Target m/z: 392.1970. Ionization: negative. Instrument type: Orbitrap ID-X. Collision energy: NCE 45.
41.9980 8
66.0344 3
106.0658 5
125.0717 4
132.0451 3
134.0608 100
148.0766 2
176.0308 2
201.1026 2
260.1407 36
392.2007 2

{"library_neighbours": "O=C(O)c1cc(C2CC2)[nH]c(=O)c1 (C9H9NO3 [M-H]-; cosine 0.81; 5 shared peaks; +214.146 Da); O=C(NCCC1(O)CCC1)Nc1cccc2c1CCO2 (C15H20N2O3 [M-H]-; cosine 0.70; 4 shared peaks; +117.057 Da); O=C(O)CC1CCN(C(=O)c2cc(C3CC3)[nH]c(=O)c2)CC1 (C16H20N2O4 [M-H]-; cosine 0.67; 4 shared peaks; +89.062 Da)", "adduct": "[M-H]-", "formula": "C23H27N3O3", "precursor_ion": "C23H26N3O3-", "fragments": "260.1407 C14H18N3O2-; 134.0608 C8H8NO-; 125.0717 C6H9N2O-; 106.0658 C7H8N-; 41.9980 CNO-", "diagnostic_ions": "41.9980 = cyanate", "smiles": "O=C(NC1CCN(C(=O)CCc2ccccc2)CC1)c1cc(C2CC2)[nH]c(=O)c1"}
